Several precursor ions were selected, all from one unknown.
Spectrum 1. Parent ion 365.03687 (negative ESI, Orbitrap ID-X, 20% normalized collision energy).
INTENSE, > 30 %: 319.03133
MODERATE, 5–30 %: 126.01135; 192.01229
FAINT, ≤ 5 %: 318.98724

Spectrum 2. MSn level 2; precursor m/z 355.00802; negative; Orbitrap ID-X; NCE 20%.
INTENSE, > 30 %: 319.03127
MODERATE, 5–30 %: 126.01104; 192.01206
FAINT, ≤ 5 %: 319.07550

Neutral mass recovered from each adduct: 320.0387 from 365.03687 as [M+HCOO]-; 320.0386 from 355.00802 as [M+Cl]-.
1. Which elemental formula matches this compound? C15H13ClN2O2S
2. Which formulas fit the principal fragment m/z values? from the [M+HCOO]- precursor, 319.03133 C15H12ClN2O2S-; 192.01229 C9H6NO2S-; 126.01135 C6H5ClN-
3. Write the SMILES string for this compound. S=C(NCc1ccc2c(c1)OCO2)Nc1ccc(Cl)cc1
